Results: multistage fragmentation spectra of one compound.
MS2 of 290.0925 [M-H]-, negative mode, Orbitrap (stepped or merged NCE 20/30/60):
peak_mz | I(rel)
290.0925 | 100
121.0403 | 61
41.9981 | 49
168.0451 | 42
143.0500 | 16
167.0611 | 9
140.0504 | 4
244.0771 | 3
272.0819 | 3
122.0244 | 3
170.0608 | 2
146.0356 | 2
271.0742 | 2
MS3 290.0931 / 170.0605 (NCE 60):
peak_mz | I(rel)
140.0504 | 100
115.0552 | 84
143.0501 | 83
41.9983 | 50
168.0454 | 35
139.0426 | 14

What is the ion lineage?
C17H12N3O2-, minus C6H4N2O gives C11H8NO-
Q: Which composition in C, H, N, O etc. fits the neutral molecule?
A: C17H13N3O2
Q: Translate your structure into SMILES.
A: O=C(NN=Cc1c(O)ccc2ccccc12)c1ccncc1
